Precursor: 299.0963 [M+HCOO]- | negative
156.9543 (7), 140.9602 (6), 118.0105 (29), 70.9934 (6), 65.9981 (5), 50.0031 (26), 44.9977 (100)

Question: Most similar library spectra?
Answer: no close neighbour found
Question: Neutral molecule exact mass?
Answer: 254.0979
Question: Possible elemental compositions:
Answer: C11H12F2N4O (+0.7 ppm), C6H18N6OS2 (-1.0 ppm), C13H18O3S (+1.7 ppm), C10H19FO4S (-2.8 ppm); 7 CHNOPSFCl formulas within 5 ppm
Question: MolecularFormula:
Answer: C11H12F2N4O
Question: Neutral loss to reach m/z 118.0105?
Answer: C8H11N3O2
Question: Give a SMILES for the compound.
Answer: c1(CC)cc(NCc2cc(C(F)F)on2)ncn1
Question: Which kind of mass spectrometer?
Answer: Orbitrap ID-X
Question: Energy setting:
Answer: NCE 60%
